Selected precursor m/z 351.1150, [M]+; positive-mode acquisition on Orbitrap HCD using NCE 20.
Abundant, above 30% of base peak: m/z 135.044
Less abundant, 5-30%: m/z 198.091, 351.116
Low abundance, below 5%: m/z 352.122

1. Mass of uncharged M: 351.1150
2. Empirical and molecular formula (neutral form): C17H19ClFN3O2
3. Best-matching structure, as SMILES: c1cc(F)cc(C(=O)N(C(C)C)C(C)C)c1Oc1cncnc1Cl
